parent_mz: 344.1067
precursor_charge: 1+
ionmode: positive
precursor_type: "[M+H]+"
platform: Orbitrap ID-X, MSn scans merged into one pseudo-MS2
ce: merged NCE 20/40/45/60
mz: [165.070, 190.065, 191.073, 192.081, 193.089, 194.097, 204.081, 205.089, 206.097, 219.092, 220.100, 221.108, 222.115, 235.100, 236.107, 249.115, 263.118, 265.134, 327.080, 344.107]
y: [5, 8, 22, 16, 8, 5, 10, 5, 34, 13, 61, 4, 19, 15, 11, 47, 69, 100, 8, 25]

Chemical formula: C17H17N3O3S. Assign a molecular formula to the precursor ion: C17H18N3O3S+. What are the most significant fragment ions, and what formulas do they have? 265.134 C17H17N2O+; 263.118 C17H15N2O+; 249.115 C17H15NO+. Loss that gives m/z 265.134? HNO2S. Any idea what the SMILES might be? COc1ccc2c(-c3ccc(CNS(N)(=O)=O)cc3)ccnc2c1. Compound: Enpp-1-IN-1.
